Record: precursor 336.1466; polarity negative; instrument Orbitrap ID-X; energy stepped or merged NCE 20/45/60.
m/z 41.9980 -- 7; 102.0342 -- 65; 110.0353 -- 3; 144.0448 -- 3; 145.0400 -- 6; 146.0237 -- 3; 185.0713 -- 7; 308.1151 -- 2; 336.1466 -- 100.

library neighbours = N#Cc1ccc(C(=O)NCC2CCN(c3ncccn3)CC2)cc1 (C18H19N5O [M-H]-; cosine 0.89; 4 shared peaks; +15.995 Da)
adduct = [M-H]-
formula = C18H19N5O2
fragments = 185.0713 C11H9N2O-, 145.0400 C8H5N2O-, 144.0448 C9H6NO-, 102.0342 C7H4N-, 41.9980 CNO-
name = 4-CYANO-N-[1-(3-ETHOXYPYRAZIN-2-YL)PYRROLIDIN-3-YL]BENZAMIDE
smiles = CCOc1nccnc1N1CCC(NC(=O)c2ccc(C#N)cc2)C1
